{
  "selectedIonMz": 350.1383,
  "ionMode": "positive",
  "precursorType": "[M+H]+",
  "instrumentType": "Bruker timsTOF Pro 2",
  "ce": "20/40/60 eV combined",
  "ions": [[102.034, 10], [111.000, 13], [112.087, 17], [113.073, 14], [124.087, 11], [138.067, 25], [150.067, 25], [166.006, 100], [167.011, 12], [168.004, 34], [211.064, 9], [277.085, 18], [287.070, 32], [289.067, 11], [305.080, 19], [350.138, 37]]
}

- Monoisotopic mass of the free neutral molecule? 349.1306
- Formula: C16H20ClN5O2
- Product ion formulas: 305.080 C14H14ClN4O2+, 287.070 C14H12ClN4O+, 166.006 C8H5ClNO+, 150.067 C7H8N3O+, 138.067 C6H8N3O+
- Parent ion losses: C2H7N (dimethylamine or ethylamine) to 305.080
- Present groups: amide; aniline nitrogen; benzene ring; pyrazole; aryl chloride
- Structure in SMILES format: CCNC(=O)c1ccc(Cl)cc1NCC(=O)Nc1cc(C)nn1C
